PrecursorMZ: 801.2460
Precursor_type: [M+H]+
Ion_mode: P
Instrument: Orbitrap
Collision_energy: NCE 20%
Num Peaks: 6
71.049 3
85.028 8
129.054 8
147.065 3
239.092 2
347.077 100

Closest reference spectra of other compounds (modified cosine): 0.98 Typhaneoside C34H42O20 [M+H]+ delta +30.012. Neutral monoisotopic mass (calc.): 800.2375. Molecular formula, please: C35H44O21. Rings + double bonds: 14. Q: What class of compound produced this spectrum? Flavonoids / Flavonoid glycosides. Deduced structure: COc1cc(-c2oc3cc(O)c(OC)c(O)c3c(=O)c2OC2OC(COC3OC(C)C(O)C(O)C3O)C(O)C(O)C2OC2OC(C)C(O)C(O)C2O)ccc1O.
